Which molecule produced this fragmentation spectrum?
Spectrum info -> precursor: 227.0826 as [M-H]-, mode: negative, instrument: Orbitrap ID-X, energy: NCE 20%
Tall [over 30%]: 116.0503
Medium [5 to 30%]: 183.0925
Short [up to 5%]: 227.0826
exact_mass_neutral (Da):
228.0899
Ion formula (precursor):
C13H11N2O2-
Assigned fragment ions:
183.0925 C12H11N2-
Ion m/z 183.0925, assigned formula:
C12H11N2-
Precursor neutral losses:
CO2 (carbon dioxide) to 183.0925
What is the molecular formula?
C13H12N2O2
Count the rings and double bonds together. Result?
9
Groups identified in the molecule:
carboxylic acid, benzene ring, pyrazole
Structure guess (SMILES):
O=C(O)c1ccccc1-n1ccc(C2CC2)n1
